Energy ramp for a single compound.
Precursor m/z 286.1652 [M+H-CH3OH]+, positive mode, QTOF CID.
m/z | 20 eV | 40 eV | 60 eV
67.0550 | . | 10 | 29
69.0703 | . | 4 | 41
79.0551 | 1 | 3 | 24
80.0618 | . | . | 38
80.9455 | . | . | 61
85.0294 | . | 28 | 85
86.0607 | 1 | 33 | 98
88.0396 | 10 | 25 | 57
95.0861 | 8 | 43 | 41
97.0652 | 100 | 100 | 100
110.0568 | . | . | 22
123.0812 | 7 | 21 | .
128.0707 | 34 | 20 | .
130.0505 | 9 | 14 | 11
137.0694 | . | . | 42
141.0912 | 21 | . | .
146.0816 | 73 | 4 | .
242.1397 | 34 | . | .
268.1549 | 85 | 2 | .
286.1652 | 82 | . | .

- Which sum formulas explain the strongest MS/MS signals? 268.1549 C15H18N5+, 242.1397 C13H16N5+, 146.0816 C9H10N2+, 141.0912 C6H11N3O+, 137.0694 C7H9N2O+, 130.0505 C8H6N2+, 97.0652 C6H9O+, 86.0607 C4H8NO+
- Formula: C16H23N5O2
- SMILES: Cc1c(CC(=O)NC2CCCC2Oc2cnn(C)c2)cnn1C
- What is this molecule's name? 2-(1,5-dimethyl-1H-pyrazol-4-yl)-N-[(1S,2R)-2-[(1-methyl-1H-pyrazol-4-yl)oxy]cyclopentyl]acetamide
